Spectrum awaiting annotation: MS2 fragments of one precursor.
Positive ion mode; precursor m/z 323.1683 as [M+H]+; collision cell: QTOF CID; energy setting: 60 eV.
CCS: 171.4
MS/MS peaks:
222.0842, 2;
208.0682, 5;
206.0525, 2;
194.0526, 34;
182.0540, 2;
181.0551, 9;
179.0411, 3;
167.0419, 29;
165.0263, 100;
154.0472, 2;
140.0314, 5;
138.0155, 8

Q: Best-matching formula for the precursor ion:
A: C16H21F2N4O+
Q: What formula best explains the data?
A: C16H20F2N4O
Q: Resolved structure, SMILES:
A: CC(CO)N1CCCN(c2cnc3cc(F)c(F)cc3n2)CC1
